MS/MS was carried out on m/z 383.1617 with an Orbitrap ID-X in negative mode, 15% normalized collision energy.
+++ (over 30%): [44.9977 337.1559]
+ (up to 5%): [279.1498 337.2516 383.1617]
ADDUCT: [M+HCOO]-
FORMULA: C20H22N2O3
PRECURSOR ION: C21H23N2O5-
FRAGMENTS: 337.1559 C20H21N2O3-
NEUTRAL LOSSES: CH2O2 (formic acid from the adduct) to 337.1559
SMILES: C(=O)(COc1ccccc1C)NCC1CC(=O)N(c2ccccc2)C1
